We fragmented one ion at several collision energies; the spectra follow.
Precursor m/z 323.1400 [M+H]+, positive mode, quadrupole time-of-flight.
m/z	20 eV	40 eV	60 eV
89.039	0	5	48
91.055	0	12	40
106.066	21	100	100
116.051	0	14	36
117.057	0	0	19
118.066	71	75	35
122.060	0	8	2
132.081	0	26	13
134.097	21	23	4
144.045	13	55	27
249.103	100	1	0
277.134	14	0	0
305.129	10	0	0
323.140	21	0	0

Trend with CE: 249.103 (C16H13N2O+) dominant early, 106.066 (C7H8N+) dominant late.
FRAGMENTS: 277.134 C18H17N2O+, 249.103 C16H13N2O+, 144.045 C9H6NO+, 134.097 C9H12N+, 132.081 C9H10N+, 118.066 C8H8N+, 117.057 C8H7N+, 116.051 C8H6N+
FORMULA: C19H18N2O3
SMILES: CC(Cc1ccc(NC(=O)c2cc3ccccc3[nH]2)cc1)C(=O)O
